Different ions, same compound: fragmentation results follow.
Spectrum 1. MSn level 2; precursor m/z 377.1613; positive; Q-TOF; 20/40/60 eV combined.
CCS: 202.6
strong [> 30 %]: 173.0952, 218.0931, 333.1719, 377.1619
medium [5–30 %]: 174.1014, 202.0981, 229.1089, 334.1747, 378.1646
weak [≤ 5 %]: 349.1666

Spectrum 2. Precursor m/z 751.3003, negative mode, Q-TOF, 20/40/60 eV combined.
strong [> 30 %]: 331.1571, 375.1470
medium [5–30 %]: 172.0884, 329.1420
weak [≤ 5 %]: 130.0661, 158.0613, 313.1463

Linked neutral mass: 376.1540 from 377.1613 as [M+H]+, 376.1538 from 751.3003 as [2M-H]-
- MolecularFormula: C21H20N4O3
- Which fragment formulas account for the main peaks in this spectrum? from the [M+H]+ precursor, 349.1666 C20H21N4O2+; 333.1719 C20H21N4O+; 229.1089 C12H13N4O+; 202.0981 C11H12N3O+
- Deduced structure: Cc1nc(C)n(-c2ccc(C(=O)N3Cc4ccccc4CC3C(=O)O)cc2)n1
